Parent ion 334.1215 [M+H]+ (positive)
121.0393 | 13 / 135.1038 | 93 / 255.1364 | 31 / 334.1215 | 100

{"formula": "C16H19N3O3S", "precursor_ion": "C16H20N3O3S+", "name": "2-[2,5-dimethyl(methylsulfonyl)anilino]-N-(3-pyridinyl)acetamide", "smiles": "Cc1ccc(C)c(N(CC(=O)Nc2cccnc2)S(C)(=O)=O)c1", "instrument": "Orbitrap ID-X", "collision_energy": "NCE 20%"}
